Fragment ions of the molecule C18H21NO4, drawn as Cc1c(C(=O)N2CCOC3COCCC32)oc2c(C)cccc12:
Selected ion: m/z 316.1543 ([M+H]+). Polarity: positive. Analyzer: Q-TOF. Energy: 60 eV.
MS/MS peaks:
Low, up to 5% at m/z 102.0464.
Mid, 5 to 30% at m/z 127.0541, 128.0622, 145.0649.
High, over 30% at m/z 91.0545, 115.0544, 117.0701, 173.0600.
Collision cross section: 172.1
